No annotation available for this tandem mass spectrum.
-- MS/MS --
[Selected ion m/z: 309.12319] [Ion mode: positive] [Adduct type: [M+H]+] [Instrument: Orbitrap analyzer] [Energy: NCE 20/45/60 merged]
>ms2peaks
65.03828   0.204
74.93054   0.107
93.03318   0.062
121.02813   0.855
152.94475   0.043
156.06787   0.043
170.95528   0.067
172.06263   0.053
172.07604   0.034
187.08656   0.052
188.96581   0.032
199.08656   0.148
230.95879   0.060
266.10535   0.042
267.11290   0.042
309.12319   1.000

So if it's [M+H]+, the molecule itself is 309.12319 - 1.0073 = 308.1159 Da.
Exam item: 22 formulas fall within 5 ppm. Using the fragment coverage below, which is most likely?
C18H16N2O3 -0.6 ppm, 83%
C8H14F2N8O3 +0.7 ppm, 83%
C12H17N6O2P +2.8 ppm, 83%
C15H17FN2O4 -4.3 ppm, 83%
Equal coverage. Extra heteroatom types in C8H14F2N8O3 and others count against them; C18H16N2O3 stands (-0.6 ppm, RDBE 12).
Identify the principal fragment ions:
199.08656 C12H11N2O+, loss of C6H6O2
172.06263 C10H8N2O+, loss of C8H9O2
121.02813 C7H5O2+, loss of C11H12N2O
93.03318 C6H5O+, loss of C12H12N2O2
65.03828 C5H5+, loss of C13H12N2O3
Taken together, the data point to 6-(2-furyl)-1-(4-methoxyphenyl)-1,5,6,7-tetrahydro-4H-indazol-4-one (C18H16N2O3; COc1ccc(-n2ncc3c2CC(c2ccco2)CC3=O)cc1).
